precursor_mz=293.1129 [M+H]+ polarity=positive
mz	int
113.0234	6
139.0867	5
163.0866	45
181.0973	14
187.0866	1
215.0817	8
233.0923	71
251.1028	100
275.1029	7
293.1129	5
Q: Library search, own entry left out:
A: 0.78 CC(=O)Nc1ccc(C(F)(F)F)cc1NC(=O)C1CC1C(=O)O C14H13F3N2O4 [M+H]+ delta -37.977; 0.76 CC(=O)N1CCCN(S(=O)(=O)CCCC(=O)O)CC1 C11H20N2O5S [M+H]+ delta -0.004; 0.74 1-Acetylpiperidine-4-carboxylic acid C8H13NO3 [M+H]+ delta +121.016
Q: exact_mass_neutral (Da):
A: 292.1059
Q: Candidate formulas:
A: C14H16N2O5 (-1.0 ppm), C9H16F4N2O4 (+3.4 ppm), C14H19ClF2O2 (+5.0 ppm); 18 CHNOPSFCl formulas within 5 ppm
Q: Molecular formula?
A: C14H16N2O5
Q: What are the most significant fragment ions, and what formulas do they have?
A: 275.1029 C14H15N2O4+; 251.1028 C12H15N2O4+; 233.0923 C12H13N2O3+; 215.0817 C12H11N2O2+; 181.0973 C9H13N2O2+; 163.0866 C9H11N2O+; 139.0867 C7H11N2O+; 113.0234 C5H5O3+
Q: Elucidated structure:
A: COc1ccc(NC(C)=O)c(NC(=O)C2CC2C(=O)O)c1
Q: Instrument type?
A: Orbitrap ID-X
Q: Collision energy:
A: 15% (normalized)
